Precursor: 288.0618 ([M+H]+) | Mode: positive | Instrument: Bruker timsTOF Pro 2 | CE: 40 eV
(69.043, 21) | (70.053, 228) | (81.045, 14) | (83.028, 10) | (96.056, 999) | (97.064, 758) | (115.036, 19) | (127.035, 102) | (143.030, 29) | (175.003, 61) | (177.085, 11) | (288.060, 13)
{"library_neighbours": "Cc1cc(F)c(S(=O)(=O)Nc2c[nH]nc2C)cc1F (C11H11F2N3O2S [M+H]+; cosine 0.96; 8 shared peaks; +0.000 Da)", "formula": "C11H11F2N3O2S", "fragments": "175.003 C7H5F2OS+, 127.035 C7H5F2+, 96.056 C4H6N3+", "groups": "sulfonamide; benzene ring; pyrazole; aryl fluoride", "smiles": "Cc1cc(S(=O)(=O)Nc2c[nH]nc2C)c(F)cc1F", "name": "2,4-difluoro-5-methyl-N-(3-methyl-1H-pyrazol-4-yl)benzene-1-sulfonamide"}
